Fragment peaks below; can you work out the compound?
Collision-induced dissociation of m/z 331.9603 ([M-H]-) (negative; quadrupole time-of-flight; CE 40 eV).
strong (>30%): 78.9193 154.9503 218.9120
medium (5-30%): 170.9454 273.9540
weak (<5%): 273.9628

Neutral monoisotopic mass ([M-H]-): 331.9603 + 1.0073 = 332.9676 Da
Allowing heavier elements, C11H12BrNO4S fits at +1.6 ppm (RDBE 6).
Breaking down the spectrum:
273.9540 C9H9BrNO2S-, loss of C2H2O2
218.9120 C6H4BrO2S-, loss of C5H7NO2
154.9503 C6H4Br-, loss of C5H7NO4S
78.9193 Br-, loss of C11H11NO4S; bromide
Interpreted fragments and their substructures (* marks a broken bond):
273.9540 *N(CC=C)S(=O)(=O)c1ccc(Br)cc1
218.9120 *S(=O)(=O)c1ccc(Br)cc1
154.9503 *c1ccc(Br)cc1
It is 2-[N-(prop-2-en-1-yl)-4-bromobenzenesulfonamido]acetic acid, C11H12BrNO4S; SMILES string Brc1ccc(S(=O)(=O)N(CC=C)CC(=O)O)cc1.
